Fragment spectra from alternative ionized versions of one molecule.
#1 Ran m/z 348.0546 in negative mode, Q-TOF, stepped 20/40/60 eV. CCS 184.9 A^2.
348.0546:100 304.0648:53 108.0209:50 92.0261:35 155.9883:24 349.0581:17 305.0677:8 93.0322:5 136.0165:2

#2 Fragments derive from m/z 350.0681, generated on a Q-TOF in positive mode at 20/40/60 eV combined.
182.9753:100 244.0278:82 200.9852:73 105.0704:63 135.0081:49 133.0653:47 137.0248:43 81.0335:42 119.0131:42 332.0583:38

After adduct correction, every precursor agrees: 349.0619 from 348.0546 as [M-H]-, 349.0608 from 350.0681 as [M+H]+.
{"formula": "C16H15NO6S", "fragments": "from the [M+H]+ precursor, 244.0278 C9H10NO5S+; 200.9852 C7H5O5S+; 182.9753 C7H3O4S+; 135.0081 C7H3O3+; 105.0704 C8H9+", "smiles": "c1cc(O)c(C(=O)O)cc1S(=O)(=O)N1CCOc2ccccc2C1", "name": "2-hydroxy-5-(2,3,4,5-tetrahydro-1,4-benzoxazepine-4-sulfonyl)benzoic acid"}
